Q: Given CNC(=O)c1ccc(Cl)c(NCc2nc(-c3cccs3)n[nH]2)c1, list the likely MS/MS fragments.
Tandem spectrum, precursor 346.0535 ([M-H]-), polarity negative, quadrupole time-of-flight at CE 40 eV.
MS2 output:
mz: 90.0350,126.0117,147.0564,150.0131,163.0204,183.0330
relative abundance: 0.206,0.173,0.104,0.065,0.036,1.000
